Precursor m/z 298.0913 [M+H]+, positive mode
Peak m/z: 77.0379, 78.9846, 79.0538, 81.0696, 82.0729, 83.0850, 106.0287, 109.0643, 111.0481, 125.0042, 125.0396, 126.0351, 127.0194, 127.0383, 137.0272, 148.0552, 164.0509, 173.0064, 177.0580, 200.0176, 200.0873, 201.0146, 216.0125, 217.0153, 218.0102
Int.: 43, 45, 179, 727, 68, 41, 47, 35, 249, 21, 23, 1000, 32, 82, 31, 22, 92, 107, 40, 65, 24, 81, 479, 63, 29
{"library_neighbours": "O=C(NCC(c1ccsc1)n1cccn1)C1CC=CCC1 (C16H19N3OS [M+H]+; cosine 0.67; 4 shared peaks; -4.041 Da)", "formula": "C14H16FNO3S", "fragments": "216.0125 C8H7FNO3S+; 200.0176 C8H7FNO2S+; 173.0064 C7H6FO2S+; 164.0509 C9H7FNO+; 81.0696 C6H9+; 79.0538 C6H7+; 78.9846 CH3O2S+; 77.0379 C6H5+", "smiles": "CS(=O)(=O)c1ccc(NC(=O)C2CC=CCC2)cc1F", "instrument": "Bruker timsTOF Pro 2", "collision_energy": "40 eV", "ccs": "172.6"}
